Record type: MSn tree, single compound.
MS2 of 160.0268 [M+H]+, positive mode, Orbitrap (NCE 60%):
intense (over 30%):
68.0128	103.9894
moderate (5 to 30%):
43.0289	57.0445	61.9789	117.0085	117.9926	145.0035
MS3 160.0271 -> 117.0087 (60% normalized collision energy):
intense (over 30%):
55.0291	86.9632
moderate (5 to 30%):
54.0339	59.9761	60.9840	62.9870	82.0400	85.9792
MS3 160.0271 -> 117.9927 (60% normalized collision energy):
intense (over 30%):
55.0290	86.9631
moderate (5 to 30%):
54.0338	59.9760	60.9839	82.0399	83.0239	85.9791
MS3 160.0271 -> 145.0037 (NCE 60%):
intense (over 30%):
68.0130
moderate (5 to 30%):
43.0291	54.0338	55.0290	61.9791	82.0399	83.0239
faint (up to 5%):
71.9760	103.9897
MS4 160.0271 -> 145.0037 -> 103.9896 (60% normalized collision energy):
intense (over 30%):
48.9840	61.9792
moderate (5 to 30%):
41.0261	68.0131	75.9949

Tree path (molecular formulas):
C5H7ClN3O+ -(C2H3O)-> C3H4ClN3+
C5H7ClN3O+ -(C2H4N)-> C3H3ClN2O+
C5H7ClN3O+ -(CH3)-> C4H4ClN3O+ -(CHN2)-> C3H3ClNO+
{"formula": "C5H6ClN3O", "smiles": "COc1cc(Cl)nnc1N", "name": "6-Chloro-4-methoxypyridazin-3-amine"}
